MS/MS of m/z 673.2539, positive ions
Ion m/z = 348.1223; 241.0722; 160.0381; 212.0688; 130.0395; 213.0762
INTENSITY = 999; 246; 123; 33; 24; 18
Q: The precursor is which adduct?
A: [2M+Na]+
Q: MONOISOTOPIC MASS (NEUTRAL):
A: 325.1314
Q: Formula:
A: C19H19NO4
Q: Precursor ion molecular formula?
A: C38H38N2NaO8+
Q: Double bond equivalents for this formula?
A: 11
Q: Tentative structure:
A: Cc1ccc(OCC(=O)N(Cc2ccco2)Cc2ccco2)cc1
Q: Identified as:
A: N,N-bis[(furan-2-yl)methyl]-2-(4-methylphenoxy)acetamide
Q: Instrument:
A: Bruker timsTOF Pro 2
Q: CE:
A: 60 eV
Q: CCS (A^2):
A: 259.3
